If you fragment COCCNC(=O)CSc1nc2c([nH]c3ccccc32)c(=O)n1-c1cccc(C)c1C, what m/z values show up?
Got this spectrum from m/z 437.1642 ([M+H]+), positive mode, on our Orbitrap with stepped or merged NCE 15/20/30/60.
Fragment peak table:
143.0600 36
160.0752 104
171.0549 694
189.0655 210
199.0498 181
362.0951 999
437.1637 92
